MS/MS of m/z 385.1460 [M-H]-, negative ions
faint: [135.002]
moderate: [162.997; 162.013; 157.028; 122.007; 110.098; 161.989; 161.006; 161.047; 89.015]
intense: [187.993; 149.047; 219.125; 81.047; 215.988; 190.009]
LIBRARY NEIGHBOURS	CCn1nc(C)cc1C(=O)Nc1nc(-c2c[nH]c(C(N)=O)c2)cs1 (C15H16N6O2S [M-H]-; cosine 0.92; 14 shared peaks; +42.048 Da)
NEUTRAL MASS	386.1525
FORMULA	C18H22N6O2S
FRAGMENTS	215.988 C9H2N3O2S-; 190.009 C8H4N3OS-; 187.993 C8H2N3OS-; 162.013 C7H4N3S-; 89.015 C5HN2-; 81.047 C4H5N2-
GROUPS	amide; pyrazole; thiazole
SMILES	CCC(CC)n1nc(C)cc1C(=O)Nc1nc(-c2c[nH]c(C(N)=O)c2)cs1
INSTRUMENT	Bruker timsTOF Pro 2
COLLISION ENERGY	60 eV
CCS	203.9
